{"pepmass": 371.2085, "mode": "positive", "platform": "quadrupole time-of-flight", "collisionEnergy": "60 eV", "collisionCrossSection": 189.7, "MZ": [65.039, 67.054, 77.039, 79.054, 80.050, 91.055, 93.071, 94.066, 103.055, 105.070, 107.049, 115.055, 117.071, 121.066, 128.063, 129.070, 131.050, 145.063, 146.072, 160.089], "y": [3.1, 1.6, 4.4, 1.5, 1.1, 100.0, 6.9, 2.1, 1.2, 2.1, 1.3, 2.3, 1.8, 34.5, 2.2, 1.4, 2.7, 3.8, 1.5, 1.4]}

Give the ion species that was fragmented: [M+H]+. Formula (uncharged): C20H26N4O3. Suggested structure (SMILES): COc1ccccc1C1(CNC(=O)c2cn(CC3(C)COC3)nn2)CCC1.
